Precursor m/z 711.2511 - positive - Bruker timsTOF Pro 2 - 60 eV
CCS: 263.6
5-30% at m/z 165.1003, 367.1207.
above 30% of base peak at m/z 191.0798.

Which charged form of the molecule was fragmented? [2M+Na]+. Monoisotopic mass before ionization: 344.1307. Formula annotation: C17H20N4O2S. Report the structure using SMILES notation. O=C(NCCCN1CCCC1=O)Nc1nc(-c2ccccc2)cs1.
